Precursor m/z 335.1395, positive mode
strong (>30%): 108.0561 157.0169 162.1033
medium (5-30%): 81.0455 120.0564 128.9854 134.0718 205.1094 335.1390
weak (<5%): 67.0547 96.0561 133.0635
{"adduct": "[M+H]+", "formula": "C15H19ClN6O", "smiles": "CCn1ncc(Cl)c1C(=O)NCC1CCCN1c1cccnn1", "instrument": "Bruker timsTOF Pro 2", "collision_energy": "40 eV"}
